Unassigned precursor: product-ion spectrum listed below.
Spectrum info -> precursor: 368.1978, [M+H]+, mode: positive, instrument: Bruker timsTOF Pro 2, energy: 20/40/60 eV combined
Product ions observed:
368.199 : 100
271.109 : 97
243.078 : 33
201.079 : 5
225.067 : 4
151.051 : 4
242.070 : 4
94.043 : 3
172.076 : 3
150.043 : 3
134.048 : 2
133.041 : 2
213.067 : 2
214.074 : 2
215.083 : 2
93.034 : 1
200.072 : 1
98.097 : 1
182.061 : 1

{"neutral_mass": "367.1896", "formula": "C21H25N3O3", "rdbe": "11", "groups": "urea, benzene ring, pyridine, piperidine", "smiles": "O(c1ccc(OCC)cc1)c1cc(CNC(=O)N2CCC3CC3C2)ccn1", "name": "N-{[2-(4-ethoxyphenoxy)pyridin-4-yl]methyl}-3-azabicyclo[4.1.0]heptane-3-carboxamide"}
